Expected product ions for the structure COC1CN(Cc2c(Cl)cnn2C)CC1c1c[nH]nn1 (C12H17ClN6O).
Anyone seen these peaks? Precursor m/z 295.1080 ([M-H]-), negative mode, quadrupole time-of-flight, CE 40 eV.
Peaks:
strong (>30%): 107.0490 108.0563 135.0676
medium (5-30%): 92.0501 104.0376 109.0280 115.0070 120.0567 124.0516 133.0519 134.0599 295.1083
CCS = 168.8
